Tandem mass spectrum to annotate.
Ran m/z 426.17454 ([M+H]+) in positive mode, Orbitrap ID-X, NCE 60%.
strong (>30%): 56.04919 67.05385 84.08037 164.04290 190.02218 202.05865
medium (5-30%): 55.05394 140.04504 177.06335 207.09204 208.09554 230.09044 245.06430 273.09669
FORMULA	C19H22F3N5O3
SMILES	COc1ccc(NC(=O)N2CCC(Nc3cc(C(F)(F)F)ncn3)CC2)cc1OC
